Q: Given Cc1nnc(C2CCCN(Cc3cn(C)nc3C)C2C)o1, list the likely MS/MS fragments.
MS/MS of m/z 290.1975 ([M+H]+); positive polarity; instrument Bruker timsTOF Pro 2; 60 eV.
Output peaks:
109.076 999 C6H9N2+
68.050 162 C4H6N+
82.065 47 C5H8N+
94.052 22 C5H6N2+
Ion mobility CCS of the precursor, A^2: 169.2
